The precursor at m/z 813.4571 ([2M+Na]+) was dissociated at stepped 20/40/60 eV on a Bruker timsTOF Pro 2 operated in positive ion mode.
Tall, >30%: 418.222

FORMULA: C22H29N5O2
FRAGMENTS: 418.222 C22H29N5NaO2+
